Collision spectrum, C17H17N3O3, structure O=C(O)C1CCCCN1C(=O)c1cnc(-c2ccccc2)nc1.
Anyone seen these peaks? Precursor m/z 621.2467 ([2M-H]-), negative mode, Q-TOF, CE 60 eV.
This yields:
Abundant (above 30% of base peak)	155.0621	266.1290
Less abundant (5-30%)	136.0773	183.0559	310.1193
Low abundance (below 5%)	238.1357	264.1158
Collision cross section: 241.0
